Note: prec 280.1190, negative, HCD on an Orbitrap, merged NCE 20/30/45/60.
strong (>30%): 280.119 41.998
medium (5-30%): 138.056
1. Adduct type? [M-H]-
2. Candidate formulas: C14H19NO5 (-0.2 ppm), C12H21F2NO2S (+0.6 ppm), C15H23NS2 (-3.3 ppm), C11H20FNO6 (-4.2 ppm), C7H16F5N5O (-4.4 ppm); 10 CHNOPSFCl formulas within 5 ppm
3. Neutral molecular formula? C14H19NO5
4. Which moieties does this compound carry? carboxylic acid; amide; furan
5. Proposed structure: Cc1cc(C(=O)NCC2(C(=O)O)CCOCC2)c(C)o1
